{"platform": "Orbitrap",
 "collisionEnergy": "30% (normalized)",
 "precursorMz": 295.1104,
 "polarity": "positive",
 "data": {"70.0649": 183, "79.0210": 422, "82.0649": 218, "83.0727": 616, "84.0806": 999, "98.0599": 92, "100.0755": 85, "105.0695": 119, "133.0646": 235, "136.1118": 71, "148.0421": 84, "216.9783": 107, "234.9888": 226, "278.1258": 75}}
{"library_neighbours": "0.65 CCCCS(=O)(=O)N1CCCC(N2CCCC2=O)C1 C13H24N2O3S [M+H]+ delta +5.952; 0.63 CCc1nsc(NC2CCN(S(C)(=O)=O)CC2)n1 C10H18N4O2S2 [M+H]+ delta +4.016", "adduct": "[M+H-H2O]+", "formula": "C14H20N2O4S", "fragments": "133.0646 C9H9O+, 84.0806 C5H10N+, 83.0727 C5H9N+, 82.0649 C5H8N+, 70.0649 C4H8N+", "smiles": "O=C(O)c1cccc(CCNS(=O)(=O)N2CCCCC2)c1"}
